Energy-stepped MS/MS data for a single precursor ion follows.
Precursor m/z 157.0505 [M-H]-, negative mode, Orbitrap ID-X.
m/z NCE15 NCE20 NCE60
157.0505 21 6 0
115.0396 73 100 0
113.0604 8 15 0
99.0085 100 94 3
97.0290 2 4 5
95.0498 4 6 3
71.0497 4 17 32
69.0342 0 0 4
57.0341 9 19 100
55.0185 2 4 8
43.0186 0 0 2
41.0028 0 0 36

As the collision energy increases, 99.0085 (C4H3O3-) gives way to 57.0341 (C3H5O-) as the dominant ion.
Best-fit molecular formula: C7H10O4. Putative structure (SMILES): C(CC(=O)CC(C)=O)C(=O)O. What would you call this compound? 4,6-DIOXOHEPTANOIC ACID.
